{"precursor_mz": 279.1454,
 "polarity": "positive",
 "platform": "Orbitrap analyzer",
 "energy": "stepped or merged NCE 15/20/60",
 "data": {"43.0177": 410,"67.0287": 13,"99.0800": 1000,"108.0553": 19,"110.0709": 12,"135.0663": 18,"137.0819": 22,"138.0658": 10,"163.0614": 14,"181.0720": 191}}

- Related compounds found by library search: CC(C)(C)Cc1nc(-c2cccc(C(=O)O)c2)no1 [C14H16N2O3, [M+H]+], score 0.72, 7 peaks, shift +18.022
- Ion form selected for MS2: [M+H]+
- Which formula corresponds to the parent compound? C13H18N4O3
- Peak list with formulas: 181.0720 C7H9N4O2+; 99.0800 C6H11O+; 43.0177 C2H3O+
- Structural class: Imidazopyrimidines
- SMILES: CC(=O)CCCCOc1nc(=O)n(C)c2ncn(C)c12
